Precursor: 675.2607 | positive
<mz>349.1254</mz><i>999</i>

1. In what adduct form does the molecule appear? [2M+Na]+
2. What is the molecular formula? C15H17F3N4O
3. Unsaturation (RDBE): 8
4. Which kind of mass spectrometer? Bruker timsTOF Pro 2
5. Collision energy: 20/40/60 eV combined
6. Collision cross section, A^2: 259.8
